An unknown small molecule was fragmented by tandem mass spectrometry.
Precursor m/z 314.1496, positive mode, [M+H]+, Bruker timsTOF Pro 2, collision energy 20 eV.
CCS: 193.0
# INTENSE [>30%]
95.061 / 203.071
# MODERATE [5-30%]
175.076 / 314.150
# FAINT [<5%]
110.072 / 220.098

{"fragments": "220.098 C12H14NO3+, 203.071 C12H11O3+, 175.076 C11H11O2+, 110.072 C5H8N3+, 95.061 C5H7N2+", "formula": "C17H19N3O3", "rdbe": "10", "name": "6-ethoxy-N-[1-(1H-pyrazol-4-yl)ethyl]-2H-chromene-3-carboxamide", "smiles": "CCOc1ccc2c(c1)C=C(C(=O)NC(C)c1cn[nH]c1)CO2"}
